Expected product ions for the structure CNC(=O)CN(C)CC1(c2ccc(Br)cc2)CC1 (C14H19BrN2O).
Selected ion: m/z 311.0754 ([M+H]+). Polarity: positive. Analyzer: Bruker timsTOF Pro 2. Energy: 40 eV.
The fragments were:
strong (>30%): 129.071 130.078 180.965
medium (5-30%): 102.047 115.055 128.062 168.965
weak (<5%): 103.087
